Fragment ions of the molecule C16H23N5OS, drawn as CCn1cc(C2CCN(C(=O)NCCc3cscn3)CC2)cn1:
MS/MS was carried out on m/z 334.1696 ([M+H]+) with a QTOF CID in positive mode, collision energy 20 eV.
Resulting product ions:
strong (>30%): 155.0276 180.1502
medium (5-30%): 206.1291 334.1698
weak (<5%): 112.0221
